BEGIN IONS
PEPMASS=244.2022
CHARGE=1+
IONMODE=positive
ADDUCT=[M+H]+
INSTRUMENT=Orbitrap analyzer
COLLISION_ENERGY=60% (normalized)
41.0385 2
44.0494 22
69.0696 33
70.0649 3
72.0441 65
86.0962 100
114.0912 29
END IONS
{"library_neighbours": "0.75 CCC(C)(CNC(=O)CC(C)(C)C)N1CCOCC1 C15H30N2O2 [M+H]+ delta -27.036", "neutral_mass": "243.1947", "formula": "C12H25N3O2", "fragments": "114.0912 C6H12NO+, 86.0962 C5H12N+, 72.0441 C3H6NO+, 70.0649 C4H8N+, 69.0696 C5H9+, 44.0494 C2H6N+", "diagnostic_ions": "86.0962 = leucine/isoleucine immonium", "groups": "amide, primary amine, tertiary amine, morpholine", "smiles": "CCC(C)C(N)C(=O)NCCN1CCOCC1"}
